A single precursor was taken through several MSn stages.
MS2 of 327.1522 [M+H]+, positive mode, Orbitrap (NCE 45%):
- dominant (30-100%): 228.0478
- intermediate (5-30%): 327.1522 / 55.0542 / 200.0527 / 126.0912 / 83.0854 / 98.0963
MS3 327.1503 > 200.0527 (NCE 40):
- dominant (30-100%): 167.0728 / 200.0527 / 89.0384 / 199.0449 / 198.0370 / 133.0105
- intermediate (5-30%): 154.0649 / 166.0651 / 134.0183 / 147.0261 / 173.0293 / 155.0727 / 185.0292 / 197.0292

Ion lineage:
C19H23N2OS+ -(C7H13NO)-> C12H10NS+
1. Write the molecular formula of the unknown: C19H22N2OS
2. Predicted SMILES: O=C(c1ccc(-c2csc(C3CC3)n2)cc1)N1CCCCCC1
3. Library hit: 1-[4-(2-CYCLOPROPYL-1,3-THIAZOL-4-YL)BENZOYL]AZEPANE
